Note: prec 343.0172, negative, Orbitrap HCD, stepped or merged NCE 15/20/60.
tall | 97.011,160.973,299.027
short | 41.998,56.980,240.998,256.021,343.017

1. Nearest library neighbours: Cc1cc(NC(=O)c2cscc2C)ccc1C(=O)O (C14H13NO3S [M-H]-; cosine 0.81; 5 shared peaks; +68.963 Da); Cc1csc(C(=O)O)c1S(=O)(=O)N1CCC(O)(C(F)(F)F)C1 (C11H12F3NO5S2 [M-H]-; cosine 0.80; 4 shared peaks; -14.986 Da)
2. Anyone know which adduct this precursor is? [M-H]-
3. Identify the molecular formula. C11H12N4O5S2
4. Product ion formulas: 299.027 C10H11N4O3S2-; 160.973 C5H5O2S2-; 97.011 C5H5S-
5. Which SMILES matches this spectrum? Cc1cc(S(=O)(=O)Nc2cnn(CC(N)=O)c2)sc1C(=O)O
